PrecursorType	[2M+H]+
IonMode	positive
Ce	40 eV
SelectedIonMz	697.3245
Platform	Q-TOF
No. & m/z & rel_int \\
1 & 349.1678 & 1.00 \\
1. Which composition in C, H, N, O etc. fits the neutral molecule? C20H20N4O2
2. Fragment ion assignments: 349.1678 C20H21N4O2+
